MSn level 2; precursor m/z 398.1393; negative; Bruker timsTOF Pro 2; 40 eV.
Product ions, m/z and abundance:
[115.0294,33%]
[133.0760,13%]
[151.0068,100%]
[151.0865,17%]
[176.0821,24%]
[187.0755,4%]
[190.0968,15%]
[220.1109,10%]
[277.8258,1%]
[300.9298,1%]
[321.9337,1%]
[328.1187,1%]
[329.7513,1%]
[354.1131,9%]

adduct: [M-H]-
candidate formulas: C20H22ClN5O2 (+0.9 ppm), C15H23Cl2N9 (+3.1 ppm), C16H20F3N7S (+3.2 ppm), C9H25F3N7O3PS (+9.1 ppm); 119 CHNOPSFCl formulas within 10 ppm
formula: C20H22ClN5O2
smiles: CC1Cc2c(C(=O)N3CCN(c4ccc(C#N)cc4Cl)CC3)n[nH]c2C(C)O1
